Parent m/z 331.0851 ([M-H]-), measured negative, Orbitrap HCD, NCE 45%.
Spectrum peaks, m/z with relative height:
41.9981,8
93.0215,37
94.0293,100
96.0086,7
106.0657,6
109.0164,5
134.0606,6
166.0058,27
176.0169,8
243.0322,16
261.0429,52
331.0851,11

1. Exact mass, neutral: 332.0928
2. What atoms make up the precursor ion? C17H16ClN2O3-
3. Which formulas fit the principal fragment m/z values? 261.0429 C13H10ClN2O2-; 243.0322 C13H8ClN2O-; 166.0058 C8H5ClNO-; 134.0606 C8H8NO-; 106.0657 C7H8N-; 94.0293 C5H4NO-; 41.9981 CNO-
4. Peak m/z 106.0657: C7H8N-
5. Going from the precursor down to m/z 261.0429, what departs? C4H6O
6. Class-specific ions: 41.9981 = cyanate
7. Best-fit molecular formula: C17H17ClN2O3
8. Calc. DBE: 10
9. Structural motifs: amide, benzene ring, pyridine, aryl chloride
10. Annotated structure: Cc1ccc(Cl)cc1NC(=O)c1ccnc(OC2CCOC2)c1
